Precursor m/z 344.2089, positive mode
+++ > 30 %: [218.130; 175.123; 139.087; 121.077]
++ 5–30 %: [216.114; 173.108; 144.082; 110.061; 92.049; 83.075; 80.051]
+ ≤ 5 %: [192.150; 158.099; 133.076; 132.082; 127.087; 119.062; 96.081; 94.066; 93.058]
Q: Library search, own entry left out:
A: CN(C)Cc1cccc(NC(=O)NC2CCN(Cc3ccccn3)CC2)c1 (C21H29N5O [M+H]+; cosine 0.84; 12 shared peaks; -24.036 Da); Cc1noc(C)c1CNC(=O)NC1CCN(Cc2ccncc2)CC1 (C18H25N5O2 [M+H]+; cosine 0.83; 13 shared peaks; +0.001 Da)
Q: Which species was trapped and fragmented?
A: [M+H]+
Q: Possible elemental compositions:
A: C9H27FN9O2P (+2.0 ppm), C18H25N5O2 (+2.3 ppm), C15H29ClF3N3 (+4.1 ppm), C13H25F4N5O (+6.1 ppm), C15H31F2NO3S (+6.9 ppm); 28 CHNOPSFCl formulas within 10 ppm
Q: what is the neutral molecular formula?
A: C18H25N5O2
Q: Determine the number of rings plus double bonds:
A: 9
Q: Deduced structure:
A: Cc1noc(C)c1CNC(=O)NC1CCN(Cc2ccccn2)CC1
Q: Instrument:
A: Bruker timsTOF Pro 2
Q: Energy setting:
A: 40 eV
Q: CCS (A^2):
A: 181.9
